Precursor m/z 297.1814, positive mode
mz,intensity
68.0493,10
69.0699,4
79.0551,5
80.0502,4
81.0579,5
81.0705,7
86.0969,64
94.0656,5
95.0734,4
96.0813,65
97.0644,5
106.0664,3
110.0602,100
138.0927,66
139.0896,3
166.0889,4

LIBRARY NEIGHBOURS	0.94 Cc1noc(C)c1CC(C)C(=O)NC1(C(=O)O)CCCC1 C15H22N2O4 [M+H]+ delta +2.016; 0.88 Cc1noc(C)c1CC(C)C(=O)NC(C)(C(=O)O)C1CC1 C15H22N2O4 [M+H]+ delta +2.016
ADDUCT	[M+H]+
NEUTRAL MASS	296.1736
CANDIDATE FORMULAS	C15H30ClFS (+0.2 ppm), C15H24N2O4 (+1.7 ppm), C13H29O5P (-3.8 ppm); 21 CHNOPSFCl formulas within 10 ppm
FORMULA	C15H24N2O4
PRECURSOR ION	C15H25N2O4+
DIAGNOSTIC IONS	86.0969 = leucine/isoleucine immonium
SMILES	CCC(C)C(NC(=O)C(C)Cc1c(C)noc1C)C(=O)O
INSTRUMENT	Bruker timsTOF Pro 2
COLLISION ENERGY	40 eV
CCS	168.3
